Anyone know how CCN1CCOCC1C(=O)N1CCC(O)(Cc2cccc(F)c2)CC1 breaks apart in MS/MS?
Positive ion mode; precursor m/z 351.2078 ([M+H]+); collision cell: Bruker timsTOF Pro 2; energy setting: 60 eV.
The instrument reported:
HIGH (> 30 %): m/z 84.081 114.092
MID (5–30 %): m/z 86.097
LOW (≤ 5 %): m/z 85.053 86.061
Collision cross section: 186.4
